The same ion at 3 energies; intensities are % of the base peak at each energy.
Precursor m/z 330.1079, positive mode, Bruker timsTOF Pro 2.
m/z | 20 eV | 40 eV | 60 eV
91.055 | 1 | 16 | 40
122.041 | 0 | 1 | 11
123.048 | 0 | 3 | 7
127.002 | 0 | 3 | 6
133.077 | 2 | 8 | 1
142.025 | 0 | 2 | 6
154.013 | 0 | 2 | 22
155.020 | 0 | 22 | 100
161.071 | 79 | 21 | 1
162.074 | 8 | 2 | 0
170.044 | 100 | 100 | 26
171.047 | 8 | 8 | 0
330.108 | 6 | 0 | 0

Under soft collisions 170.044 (C8H9FNS+) leads; under hard collisions 155.020 (C7H6FNS+) leads.
ADDUCT: [M+H]+
FRAGMENTS: 170.044 C8H9FNS+; 161.071 C9H9N2O+; 155.020 C7H6FNS+; 154.013 C7H5FNS+; 122.041 C7H5FN+
FORMULA: C17H16FN3OS
SMILES: c1(NCc2nnc(Cc3ccccc3)o2)ccc(SC)c(F)c1
